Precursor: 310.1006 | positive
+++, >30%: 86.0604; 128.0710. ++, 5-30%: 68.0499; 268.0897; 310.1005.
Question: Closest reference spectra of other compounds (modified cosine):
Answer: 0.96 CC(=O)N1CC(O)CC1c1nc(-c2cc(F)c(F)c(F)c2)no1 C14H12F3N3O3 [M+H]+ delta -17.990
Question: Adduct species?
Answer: [M+H]+
Question: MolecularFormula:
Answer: C14H13F2N3O3
Question: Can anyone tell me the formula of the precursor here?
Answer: C14H14F2N3O3+
Question: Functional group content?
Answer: amide, alcohol, benzene ring, pyrrolidine, aryl fluoride
Question: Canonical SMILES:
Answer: CC(=O)N1CC(O)CC1c1nc(-c2ccc(F)c(F)c2)no1
Question: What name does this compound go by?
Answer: 1-[(2R,4R)-2-[3-(3,4-difluorophenyl)-1,2,4-oxadiazol-5-yl]-4-hydroxypyrrolidin-1-yl]ethan-1-one
Question: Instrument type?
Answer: Bruker timsTOF Pro 2
Question: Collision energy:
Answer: 20/40/60 eV combined
Question: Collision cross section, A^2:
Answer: 166.5
